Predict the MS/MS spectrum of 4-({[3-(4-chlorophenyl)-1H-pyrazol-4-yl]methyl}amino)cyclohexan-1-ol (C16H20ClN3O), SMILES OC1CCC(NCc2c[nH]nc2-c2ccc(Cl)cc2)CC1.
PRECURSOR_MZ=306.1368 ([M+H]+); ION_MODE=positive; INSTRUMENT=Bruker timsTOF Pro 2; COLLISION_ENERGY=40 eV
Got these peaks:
	191.038   100
	164.027   52
	156.069   40
	174.012   22
	155.061   14
	81.070   14
	137.016   7
	128.050   7
	129.058   6
	151.019   4
	162.012   4
	116.108   4
	150.011   3
CCS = 171.8
